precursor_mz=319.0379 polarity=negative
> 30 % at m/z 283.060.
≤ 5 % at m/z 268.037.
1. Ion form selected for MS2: [M+Cl]-
2. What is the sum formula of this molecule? C16H12O5
3. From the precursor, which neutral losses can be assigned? ClH (hydrogen chloride) to 283.060
4. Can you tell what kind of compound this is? O-methylated flavonoids
5. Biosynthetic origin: Shikimates and Phenylpropanoids / Flavonoids
6. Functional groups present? phenol, methoxy, benzene ring
7. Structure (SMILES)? COc1ccc(-c2cc(=O)c3c(O)cc(O)cc3o2)cc1
8. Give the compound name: acacetin
9. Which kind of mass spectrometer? Orbitrap ID-X
10. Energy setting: 20% (normalized)
